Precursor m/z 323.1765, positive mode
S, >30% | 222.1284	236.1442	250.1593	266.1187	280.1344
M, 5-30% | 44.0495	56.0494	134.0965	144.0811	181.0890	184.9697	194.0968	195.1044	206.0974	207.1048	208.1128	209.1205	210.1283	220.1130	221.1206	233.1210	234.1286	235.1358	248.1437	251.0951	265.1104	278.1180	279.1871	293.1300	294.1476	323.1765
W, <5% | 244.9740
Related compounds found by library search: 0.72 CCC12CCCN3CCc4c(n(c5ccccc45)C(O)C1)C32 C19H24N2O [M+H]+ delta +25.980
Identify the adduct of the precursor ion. [M+H]+
Formula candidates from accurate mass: C17H23FN2O3 (-0.1 ppm), C13H22N8S (+1.3 ppm), C20H22N2O2 (+3.4 ppm), C10H20F2N8O2 (+4.6 ppm); 14 CHNOPSFCl formulas within 5 ppm
Formula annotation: C20H22N2O2
Identified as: Apovincaminic acid
Molecular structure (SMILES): CCC12C=C(C(=O)O)n3c4c(c5ccccc53)CCN(CCC1)C42
Instrument: Orbitrap ID-X
Which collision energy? NCE 45%
